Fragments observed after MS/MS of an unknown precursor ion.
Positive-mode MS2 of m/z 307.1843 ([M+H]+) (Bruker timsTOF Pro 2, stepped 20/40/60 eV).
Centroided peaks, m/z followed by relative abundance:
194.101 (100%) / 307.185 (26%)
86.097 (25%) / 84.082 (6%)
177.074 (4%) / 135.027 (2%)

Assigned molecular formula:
C17H26N2OS
Enter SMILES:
CC(C)(C)C(N)C(=O)N1CCC(CSc2ccccc2)C1
